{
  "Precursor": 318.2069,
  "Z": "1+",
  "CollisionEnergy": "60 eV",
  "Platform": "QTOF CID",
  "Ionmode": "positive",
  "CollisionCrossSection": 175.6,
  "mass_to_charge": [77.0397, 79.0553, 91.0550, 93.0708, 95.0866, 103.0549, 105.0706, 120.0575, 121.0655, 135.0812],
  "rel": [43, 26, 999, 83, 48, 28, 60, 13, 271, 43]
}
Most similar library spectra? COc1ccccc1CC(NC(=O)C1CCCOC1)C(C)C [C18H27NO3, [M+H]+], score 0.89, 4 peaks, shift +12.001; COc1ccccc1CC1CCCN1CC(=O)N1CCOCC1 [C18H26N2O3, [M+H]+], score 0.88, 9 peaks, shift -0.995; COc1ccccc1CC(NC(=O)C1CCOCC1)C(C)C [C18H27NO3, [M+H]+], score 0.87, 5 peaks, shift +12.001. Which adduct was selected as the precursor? [M+H]+. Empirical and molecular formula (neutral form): C19H27NO3. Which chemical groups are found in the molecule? amide; methoxy; benzene ring; morpholine. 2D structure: COc1ccccc1CCC(=O)N1CCOCC12CCCCC2.
